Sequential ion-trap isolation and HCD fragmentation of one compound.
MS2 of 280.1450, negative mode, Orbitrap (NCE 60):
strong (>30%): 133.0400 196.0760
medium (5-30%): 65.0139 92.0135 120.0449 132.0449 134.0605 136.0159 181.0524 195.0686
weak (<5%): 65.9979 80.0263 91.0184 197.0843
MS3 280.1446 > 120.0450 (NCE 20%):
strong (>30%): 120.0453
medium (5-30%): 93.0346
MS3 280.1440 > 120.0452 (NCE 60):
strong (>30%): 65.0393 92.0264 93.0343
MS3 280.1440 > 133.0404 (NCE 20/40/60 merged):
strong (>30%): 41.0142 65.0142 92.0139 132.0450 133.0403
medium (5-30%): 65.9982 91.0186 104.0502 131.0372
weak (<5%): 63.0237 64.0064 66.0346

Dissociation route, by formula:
C17H18N3O- -(C10H12N2)-> C7H6NO-
C17H18N3O- -(C10H12N2)-> C7H6NO-
Adduct: [M-H]-
Formula: C17H19N3O
Name: phentolamine
Smiles: Cc1ccc(N(CC2=NCCN2)c2cccc(O)c2)cc1
